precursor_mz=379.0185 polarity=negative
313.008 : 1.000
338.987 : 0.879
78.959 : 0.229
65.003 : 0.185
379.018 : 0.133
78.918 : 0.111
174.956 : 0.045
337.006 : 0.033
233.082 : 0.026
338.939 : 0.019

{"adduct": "[M-H]-", "neutral_mass": "380.0273", "formula": "C18H13BrN4O", "fragments": "338.987 C15H8BrN4O-; 337.006 C16H10BrN4-; 313.008 C14H10BrN4-; 78.918 Br-; 65.003 C4HO-", "diagnostic_ions": "78.918 = bromide", "smiles": "CC#CC(=O)Nc1ccc2ncnc(Nc3cccc(Br)c3)c2c1", "instrument": "Orbitrap ID-X", "collision_energy": "30% (normalized)"}
